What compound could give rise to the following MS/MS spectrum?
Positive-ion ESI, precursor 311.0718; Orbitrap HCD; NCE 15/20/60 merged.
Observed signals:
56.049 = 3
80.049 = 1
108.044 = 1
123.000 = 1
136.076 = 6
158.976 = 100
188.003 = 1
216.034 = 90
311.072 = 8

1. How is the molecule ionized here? [M+H]+
2. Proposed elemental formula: C15H16Cl2N2O
3. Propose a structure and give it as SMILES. n1ccccc1OCCCNCc1cccc(Cl)c1Cl
